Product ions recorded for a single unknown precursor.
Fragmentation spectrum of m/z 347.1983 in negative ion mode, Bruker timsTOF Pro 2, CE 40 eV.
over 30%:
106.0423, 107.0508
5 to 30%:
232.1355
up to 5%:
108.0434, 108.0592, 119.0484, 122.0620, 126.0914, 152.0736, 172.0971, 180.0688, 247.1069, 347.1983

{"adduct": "[M-H]-", "formula": "C19H28N2O4", "groups": "amide, phenol, alcohol, tertiary amine, benzene ring, morpholine", "smiles": "O=C(CN(Cc1cccc(O)c1)C1CCC(O)CC1)N1CCOCC1", "name": "2-[(4-hydroxycyclohexyl)[(3-hydroxyphenyl)methyl]amino]-1-(morpholin-4-yl)ethan-1-one"}
